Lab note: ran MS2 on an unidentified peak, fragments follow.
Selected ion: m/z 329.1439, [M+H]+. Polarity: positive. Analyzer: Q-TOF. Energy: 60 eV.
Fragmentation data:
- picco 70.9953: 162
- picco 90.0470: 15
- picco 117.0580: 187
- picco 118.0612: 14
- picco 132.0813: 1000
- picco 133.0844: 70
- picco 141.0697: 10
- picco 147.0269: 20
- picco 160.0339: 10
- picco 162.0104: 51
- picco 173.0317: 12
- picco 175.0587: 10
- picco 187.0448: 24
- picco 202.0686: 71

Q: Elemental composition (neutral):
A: C17H20N4OS
Q: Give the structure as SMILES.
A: CCc1ccc(-c2nc(CN(C)Cc3noc(C)n3)cs2)cc1
Q: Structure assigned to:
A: {[2-(4-ethylphenyl)-1,3-thiazol-4-yl]methyl}(methyl)[(5-methyl-1,2,4-oxadiazol-3-yl)methyl]amine
